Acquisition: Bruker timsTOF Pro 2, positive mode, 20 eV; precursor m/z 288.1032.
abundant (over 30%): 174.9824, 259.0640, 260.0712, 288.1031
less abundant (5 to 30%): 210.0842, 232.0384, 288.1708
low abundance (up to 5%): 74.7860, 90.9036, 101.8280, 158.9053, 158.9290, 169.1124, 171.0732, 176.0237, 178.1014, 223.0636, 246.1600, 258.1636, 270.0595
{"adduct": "[M+Na]+", "neutral_mass": "265.1136", "candidate_formulas": "C14H19NO2S (+1.2 ppm), C11H20FNO3S (-3.1 ppm), C11H18ClF2N3 (-6.6 ppm), C7H16FN7OS (+7.1 ppm); 12 CHNOPSFCl formulas within 10 ppm", "formula": "C14H19NO2S", "groups": "amide; benzene ring", "smiles": "CCS(=O)c1ccccc1C(=O)N(C)C1CCC1"}
